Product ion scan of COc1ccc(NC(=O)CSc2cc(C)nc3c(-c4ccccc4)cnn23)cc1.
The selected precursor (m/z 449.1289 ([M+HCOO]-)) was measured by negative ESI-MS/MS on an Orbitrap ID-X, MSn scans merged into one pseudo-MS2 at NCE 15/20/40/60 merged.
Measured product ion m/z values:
m/z  Intensität  Zuordnung
240.0595  1.000  C13H10N3S-
329.1402  0.942
254.0753  0.875  C14H12N3S-
208.0875  0.773  C13H10N3-
314.1169  0.717
403.1228  0.661  C22H19N4O2S-
116.0505  0.548  C8H6N-
141.0458  0.374
224.0825  0.052
220.0768  0.051
313.1095  0.038
206.0722  0.032  C13H8N3-
167.0613  0.031
143.0614  0.030
118.0300  0.025  C7H4NO-
